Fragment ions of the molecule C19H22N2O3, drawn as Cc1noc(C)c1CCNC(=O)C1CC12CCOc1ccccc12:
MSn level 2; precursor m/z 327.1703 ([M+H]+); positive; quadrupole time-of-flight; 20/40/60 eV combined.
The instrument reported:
Short [≤ 5 %]	77.0385 [C6H5+], 107.0495 [C7H7O+], 117.0687 [C9H9+], 123.0923 [C7H11N2+], 129.0699 [C10H9+], 143.0499 [C10H7O+], 168.0574 [C12H8O+]
Medium [5–30 %]	82.0653 [C5H8N+], 91.0543 [C7H7+], 115.0545 [C9H7+], 124.0761 [C7H10NO+], 131.0495 [C9H7O+], 131.0859 [C10H11+], 141.0705 [C11H9+], 141.1031 [C7H13N2O+], 144.0576 [C10H8O+], 159.0811 [C11H11O+], 169.0653 [C12H9O+]
Tall [> 30 %]	187.0763 [C12H11O2+], 327.1710 [C19H23N2O3+]
